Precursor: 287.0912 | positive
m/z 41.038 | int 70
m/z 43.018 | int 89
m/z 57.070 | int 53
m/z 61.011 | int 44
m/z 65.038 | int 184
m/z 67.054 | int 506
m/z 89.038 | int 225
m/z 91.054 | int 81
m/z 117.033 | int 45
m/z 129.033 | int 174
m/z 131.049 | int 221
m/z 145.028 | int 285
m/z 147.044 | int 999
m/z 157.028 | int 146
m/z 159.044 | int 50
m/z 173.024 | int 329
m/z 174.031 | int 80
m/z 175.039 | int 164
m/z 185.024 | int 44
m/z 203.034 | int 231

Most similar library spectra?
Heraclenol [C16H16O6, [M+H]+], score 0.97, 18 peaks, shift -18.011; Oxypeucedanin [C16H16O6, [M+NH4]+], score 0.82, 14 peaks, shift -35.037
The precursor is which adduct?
[M+H]+
Formula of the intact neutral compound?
C16H14O5
Q: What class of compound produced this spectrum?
Phenylpropanoids and polyketides > Coumarins and derivatives > Furanocoumarins
Biosynthetic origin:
Shikimates and Phenylpropanoids / Coumarins
Functional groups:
benzene ring; furan; epoxide
State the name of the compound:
Heraclenin
SMILES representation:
O1C(COc2c3occc3cc3ccc(=O)oc23)C1(C)C
Taxonomic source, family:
Apiaceae
Which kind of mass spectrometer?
Orbitrap ID-X
Collision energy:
NCE 60
